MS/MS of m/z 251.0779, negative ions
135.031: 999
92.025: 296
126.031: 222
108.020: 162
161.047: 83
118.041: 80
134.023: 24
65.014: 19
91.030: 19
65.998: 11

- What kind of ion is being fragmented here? [M-H]-
- So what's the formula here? C10H12N4O4
- Ontology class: Nucleosides, nucleotides, and analogues > Purine nucleosides > Purine 2-deoxyribonucleosides
- What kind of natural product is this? Carbohydrates / Nucleosides
- Which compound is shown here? 2'-Deoxyinosine
- Proposed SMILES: O=c1nc[nH]c2c1ncn2C1CC(O)C(CO)O1
- Literature-reported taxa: Homo sapiens
- Instrument: Orbitrap ID-X
- Which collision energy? NCE 60
